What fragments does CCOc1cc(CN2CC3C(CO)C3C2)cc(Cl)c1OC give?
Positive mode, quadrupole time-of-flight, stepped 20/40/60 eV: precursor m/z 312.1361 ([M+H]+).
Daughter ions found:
mid-size peaks (5–30 %): [77.039 [C6H5+], 121.029 [C7H5O2+], 128.003 [C6H5ClO+], 155.997 [C7H5ClO2+]]
big peaks (> 30 %): [171.021 [C8H8ClO2+], 199.052 [C10H12ClO2+]]
